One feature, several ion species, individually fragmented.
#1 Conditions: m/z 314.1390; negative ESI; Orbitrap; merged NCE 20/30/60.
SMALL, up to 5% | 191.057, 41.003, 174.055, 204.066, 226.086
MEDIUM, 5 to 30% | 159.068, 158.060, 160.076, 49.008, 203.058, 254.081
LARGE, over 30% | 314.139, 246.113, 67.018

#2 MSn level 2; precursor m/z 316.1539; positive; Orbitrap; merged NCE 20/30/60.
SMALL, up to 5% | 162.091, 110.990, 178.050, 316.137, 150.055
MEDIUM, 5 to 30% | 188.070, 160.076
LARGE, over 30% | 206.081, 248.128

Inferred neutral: 315.1463 from 314.1390 as [M-H]-, 315.1466 from 316.1539 as [M+H]+
1. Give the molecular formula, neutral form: C18H21NO4
2. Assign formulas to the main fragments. from the [M-H]- precursor, 246.113 C14H16NO3-; 160.076 C10H10NO-; 159.068 C10H9NO-; 158.060 C10H8NO-; 67.018 C4H3O-
3. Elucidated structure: CC1=C(C(=O)OC(C)C)C(c2ccco2)C2=C(CCCC2=O)N1
